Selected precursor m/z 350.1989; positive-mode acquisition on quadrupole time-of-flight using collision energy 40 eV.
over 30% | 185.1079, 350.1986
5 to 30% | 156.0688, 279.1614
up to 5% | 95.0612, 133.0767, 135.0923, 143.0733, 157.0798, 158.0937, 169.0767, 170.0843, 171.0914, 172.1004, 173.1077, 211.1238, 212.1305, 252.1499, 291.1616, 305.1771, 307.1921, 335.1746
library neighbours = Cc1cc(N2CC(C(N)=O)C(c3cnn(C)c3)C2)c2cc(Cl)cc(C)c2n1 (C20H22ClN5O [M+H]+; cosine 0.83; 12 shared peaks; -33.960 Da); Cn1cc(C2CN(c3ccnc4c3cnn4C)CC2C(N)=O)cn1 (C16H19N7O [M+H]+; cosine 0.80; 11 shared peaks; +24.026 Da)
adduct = [M+H]+
neutral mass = 349.1903
formula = C20H23N5O
fragments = 279.1614 C17H19N4+, 185.1079 C12H13N2+, 156.0688 C10H8N2+
smiles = CCc1ccc2nccc(N3CC(C(N)=O)C(c4cnn(C)c4)C3)c2c1
